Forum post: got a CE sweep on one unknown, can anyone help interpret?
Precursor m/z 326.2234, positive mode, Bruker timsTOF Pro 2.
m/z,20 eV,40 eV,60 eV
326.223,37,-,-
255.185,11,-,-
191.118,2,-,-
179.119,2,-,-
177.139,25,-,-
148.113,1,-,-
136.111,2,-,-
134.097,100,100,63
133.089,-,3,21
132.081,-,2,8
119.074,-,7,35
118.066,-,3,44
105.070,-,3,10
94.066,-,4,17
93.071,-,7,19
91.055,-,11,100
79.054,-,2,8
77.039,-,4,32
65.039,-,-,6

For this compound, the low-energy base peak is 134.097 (C9H12N+) and the high-energy base peak is 91.055 (C7H7+).
Question: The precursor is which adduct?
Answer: [M+H]+
Question: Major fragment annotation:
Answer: 255.185 C17H23N2+; 177.139 C11H17N2+; 134.097 C9H12N+; 133.089 C9H11N+; 119.074 C8H9N+; 118.066 C8H8N+; 93.071 C7H9+; 91.055 C7H7+
Question: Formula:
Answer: C20H27N3O
Question: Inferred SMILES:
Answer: Cc1ccc(NC(=O)CN(C)Cc2cccc(N(C)C)c2)c(C)c1
